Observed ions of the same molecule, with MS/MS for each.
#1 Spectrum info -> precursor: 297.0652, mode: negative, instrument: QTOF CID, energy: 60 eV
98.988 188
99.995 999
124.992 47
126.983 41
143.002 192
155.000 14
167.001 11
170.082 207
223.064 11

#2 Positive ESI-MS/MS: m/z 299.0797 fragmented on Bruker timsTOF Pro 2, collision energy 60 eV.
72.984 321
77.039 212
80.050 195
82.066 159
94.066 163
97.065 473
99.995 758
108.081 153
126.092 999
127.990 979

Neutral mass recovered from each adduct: 298.0725 from 297.0652 as [M-H]-; 298.0724 from 299.0797 as [M+H]+.
Anyone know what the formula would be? C13H15ClN2O4. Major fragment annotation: from the [M+H]+ precursor, 127.990 C5H3ClNO+; 126.092 C7H12NO+; 99.995 C4H3ClN+; 97.065 C6H9O+; 77.039 C6H5+. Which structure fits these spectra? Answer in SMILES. O=C(c1cc(Cl)c[nH]1)N1CC2COCCC2(C(=O)O)C1. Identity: (3aS,7aS)-2-(4-chloro-1H-pyrrole-2-carbonyl)-octahydropyrano[3,4-c]pyrrole-7a-carboxylic acid.
